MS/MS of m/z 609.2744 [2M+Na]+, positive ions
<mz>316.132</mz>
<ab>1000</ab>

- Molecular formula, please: C16H20FNO3
- Write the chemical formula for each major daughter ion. 316.132 C16H20FNNaO3+
- Which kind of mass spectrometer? Bruker timsTOF Pro 2
- Collision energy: stepped 20/40/60 eV
- CCS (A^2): 243.1
